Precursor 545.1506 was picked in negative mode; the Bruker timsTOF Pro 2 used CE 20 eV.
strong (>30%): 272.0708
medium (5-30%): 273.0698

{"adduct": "[2M-H]-", "formula": "C10H15N3O4S", "fragments": "272.0708 C10H14N3O4S-"}
